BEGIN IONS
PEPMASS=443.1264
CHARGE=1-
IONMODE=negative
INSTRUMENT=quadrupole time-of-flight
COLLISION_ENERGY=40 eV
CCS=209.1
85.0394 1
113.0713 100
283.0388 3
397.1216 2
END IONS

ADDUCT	[M+HCOO]-
NEUTRAL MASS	398.1276
CANDIDATE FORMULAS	C18H24Cl2N4O2 (+1.4 ppm), C13H26N4O6S2 (-3.0 ppm), C12H21F6N4O2P (-6.1 ppm), C14H20Cl2N10 (+8.2 ppm), C26H19FO3 (-9.1 ppm); 170 CHNOPSFCl formulas within 10 ppm
FORMULA	C18H24Cl2N4O2
GROUPS	lactam, tertiary amine, urea, benzene ring, piperidine, aryl chloride
SMILES	O=C1CCN(C(=O)NC2CCN(Cc3ccc(Cl)c(Cl)c3)CC2)CCN1
